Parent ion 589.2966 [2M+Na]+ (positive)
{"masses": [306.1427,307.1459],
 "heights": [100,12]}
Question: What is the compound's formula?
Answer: C13H21N3O4
Question: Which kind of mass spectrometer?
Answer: Bruker timsTOF Pro 2
Question: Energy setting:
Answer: 20 eV
Question: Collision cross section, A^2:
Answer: 233.1
